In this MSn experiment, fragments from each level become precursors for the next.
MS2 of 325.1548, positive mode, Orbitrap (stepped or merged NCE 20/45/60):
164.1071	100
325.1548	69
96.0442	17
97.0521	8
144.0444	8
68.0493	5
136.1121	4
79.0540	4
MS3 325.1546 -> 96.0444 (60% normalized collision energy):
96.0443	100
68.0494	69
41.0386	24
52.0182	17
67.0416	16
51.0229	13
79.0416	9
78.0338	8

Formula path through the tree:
C19H21N2O3+ -(C14H15NO2)-> C5H6NO+
Ionized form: [M+H]+. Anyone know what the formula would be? C19H20N2O3. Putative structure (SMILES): O=C(OC1CC2CC3CC(C1)N2CC3=O)c1c[nH]c2ccccc12. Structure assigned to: dolasetron.
